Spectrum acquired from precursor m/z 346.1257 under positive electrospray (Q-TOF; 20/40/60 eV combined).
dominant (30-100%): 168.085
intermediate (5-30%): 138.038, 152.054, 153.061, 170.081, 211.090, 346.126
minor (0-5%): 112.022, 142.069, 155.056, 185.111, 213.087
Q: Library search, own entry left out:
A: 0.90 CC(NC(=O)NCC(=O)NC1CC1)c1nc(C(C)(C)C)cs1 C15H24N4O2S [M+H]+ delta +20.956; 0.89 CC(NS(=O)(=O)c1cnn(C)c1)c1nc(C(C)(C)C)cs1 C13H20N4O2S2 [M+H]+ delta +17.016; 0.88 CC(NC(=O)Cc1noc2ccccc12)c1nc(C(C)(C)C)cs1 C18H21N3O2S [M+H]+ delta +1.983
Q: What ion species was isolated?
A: [M+H]+
Q: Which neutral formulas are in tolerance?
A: C14H23N3O3S2 (+1.0 ppm), C17H19F4NS (+2.9 ppm), C11H21F2N3O5S (+4.1 ppm), C12H20N5O5P (-5.2 ppm), C12H22F3N3OS2 (+8.1 ppm); 67 CHNOPSFCl formulas within 10 ppm
Q: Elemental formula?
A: C14H23N3O3S2
Q: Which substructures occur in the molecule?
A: sulfone; urea; thiazole
Q: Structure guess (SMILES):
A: CC(NC(=O)NC1CCS(=O)(=O)C1)c1nc(C(C)(C)C)cs1
Q: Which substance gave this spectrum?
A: 1-[1-(4-tert-butyl-1,3-thiazol-2-yl)ethyl]-3-(1,1-dioxo-1lambda6-thiolan-3-yl)urea
